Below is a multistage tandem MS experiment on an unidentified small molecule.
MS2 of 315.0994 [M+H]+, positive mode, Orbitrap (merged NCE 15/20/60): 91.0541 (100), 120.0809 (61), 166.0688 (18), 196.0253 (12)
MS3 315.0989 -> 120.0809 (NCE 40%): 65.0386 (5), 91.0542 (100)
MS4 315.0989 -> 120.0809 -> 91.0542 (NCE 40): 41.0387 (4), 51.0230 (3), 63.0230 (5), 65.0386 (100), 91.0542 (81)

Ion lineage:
C17H19N2S2+ -(C9H9NS2)-> C8H10N+ -(CH3N)-> C7H7+
Q: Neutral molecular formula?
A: C17H18N2S2
Q: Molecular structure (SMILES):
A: S=C1SCN(Cc2ccccc2)CN1Cc1ccccc1
Q: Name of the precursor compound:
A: Sulbentine
